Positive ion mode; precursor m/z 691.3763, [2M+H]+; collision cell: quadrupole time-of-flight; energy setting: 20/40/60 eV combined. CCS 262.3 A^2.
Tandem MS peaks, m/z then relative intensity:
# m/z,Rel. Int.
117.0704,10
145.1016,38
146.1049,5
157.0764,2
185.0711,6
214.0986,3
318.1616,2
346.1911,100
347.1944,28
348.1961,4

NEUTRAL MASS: 345.1841
PRECURSOR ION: C44H47N6O2+
FORMULA: C22H23N3O
GROUPS: amide; benzene ring; pyrazole
SMILES: O=C(Cc1ccc(-n2cccn2)cc1)NCc1ccc(C2CCC2)cc1
